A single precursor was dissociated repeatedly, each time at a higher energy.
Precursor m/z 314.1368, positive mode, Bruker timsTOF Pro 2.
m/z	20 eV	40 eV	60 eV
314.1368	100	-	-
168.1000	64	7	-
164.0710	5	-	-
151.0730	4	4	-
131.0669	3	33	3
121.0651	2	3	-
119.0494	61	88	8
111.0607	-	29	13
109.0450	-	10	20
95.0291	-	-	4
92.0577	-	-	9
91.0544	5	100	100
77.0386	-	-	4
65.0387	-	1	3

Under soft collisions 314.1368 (C16H19F3NO2+) leads; under hard collisions 91.0544 (C7H7+) leads.
Ion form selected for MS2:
[M+H]+
Which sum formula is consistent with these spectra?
C16H18F3NO2
Structure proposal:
O=C(NC1CCCCC1C(F)(F)F)C1Cc2ccccc2O1
What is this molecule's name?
N-[2-(trifluoromethyl)cyclohexyl]-2,3-dihydro-1-benzofuran-2-carboxamide
